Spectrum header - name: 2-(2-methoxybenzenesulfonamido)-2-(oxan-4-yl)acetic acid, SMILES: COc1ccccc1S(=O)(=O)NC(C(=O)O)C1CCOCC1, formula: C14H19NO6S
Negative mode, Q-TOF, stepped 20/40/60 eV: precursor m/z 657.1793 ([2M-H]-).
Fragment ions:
peaks = {171.0118: (18, "C7H7O3S-"), 186.0230: (4, "C7H8NO3S-"), 328.0863: (100, "C14H18NO6S-")}
CCS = 237.7
